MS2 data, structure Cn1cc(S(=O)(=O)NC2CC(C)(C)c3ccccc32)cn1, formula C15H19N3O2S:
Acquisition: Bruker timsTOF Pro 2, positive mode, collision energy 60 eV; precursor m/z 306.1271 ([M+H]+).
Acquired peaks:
79.9801 (52), 81.0449 (29), 82.0524 (23), 83.0605 (100), 91.0542 (25), 105.0701 (18), 115.0546 (17), 117.0704 (22)
Collision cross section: 171.2
